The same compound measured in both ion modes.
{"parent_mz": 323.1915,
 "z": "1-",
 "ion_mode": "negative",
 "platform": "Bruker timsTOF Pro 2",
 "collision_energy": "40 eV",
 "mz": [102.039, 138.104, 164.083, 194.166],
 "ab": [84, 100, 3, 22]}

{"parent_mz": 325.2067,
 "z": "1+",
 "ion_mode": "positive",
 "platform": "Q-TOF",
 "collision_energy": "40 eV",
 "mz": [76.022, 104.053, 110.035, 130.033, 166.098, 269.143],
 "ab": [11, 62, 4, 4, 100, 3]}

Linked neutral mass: 324.1988 from 323.1915 as [M-H]-, 324.1994 from 325.2067 as [M+H]+
FORMULA	C16H28N4OS
FRAGMENTS	from the [M-H]- precursor, 194.166 C11H20N3-, 164.083 C8H10N3O-, 138.104 C7H12N3-, 102.039 C4H8NS-
SMILES	CC(C)(C)c1cc(NC(=O)N2CCSCC2)n(C(C)(C)C)n1
